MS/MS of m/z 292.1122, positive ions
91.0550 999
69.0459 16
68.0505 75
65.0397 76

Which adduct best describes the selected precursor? [M+H]+. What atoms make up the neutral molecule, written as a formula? C14H17N3O2S. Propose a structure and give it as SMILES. Cc1ccc(S(=O)(=O)N2CCC(n3cccn3)C2)cc1. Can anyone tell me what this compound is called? 1-[1-(4-methylbenzenesulfonyl)pyrrolidin-3-yl]-1H-pyrazole. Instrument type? Bruker timsTOF Pro 2. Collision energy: 60 eV. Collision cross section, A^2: 163.8.
